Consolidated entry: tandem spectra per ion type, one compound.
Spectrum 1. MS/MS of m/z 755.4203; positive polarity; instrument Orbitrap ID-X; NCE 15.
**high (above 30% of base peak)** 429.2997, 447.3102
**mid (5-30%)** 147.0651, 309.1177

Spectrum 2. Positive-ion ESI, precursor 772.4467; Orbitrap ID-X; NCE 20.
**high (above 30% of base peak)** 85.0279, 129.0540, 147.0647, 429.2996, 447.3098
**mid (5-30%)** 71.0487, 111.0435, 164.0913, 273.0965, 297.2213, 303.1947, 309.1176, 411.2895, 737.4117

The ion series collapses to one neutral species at 754.4130 from 755.4203 as [M+H]+, 754.4129 from 772.4467 as [M+NH4]+.
{"formula": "C39H62O14", "fragments": "from the [M+NH4]+ precursor, 447.3098 C27H43O5+, 429.2996 C27H41O4+, 147.0647 C6H11O4+, 129.0540 C6H9O3+, 85.0279 C4H5O2+", "class": "Lipids and lipid-like molecules > Steroids and steroid derivatives", "smiles": "C1(OC2OC(CO)C(O)C(O)C2OC2OC(C)C(O)C(O)C2O)CCC2(C)C(C1)C(=O)CC1C2CCC2(C)C1CC1OC3(CCC(C)CO3)C(C)C12O", "name": "25(R)-3"}
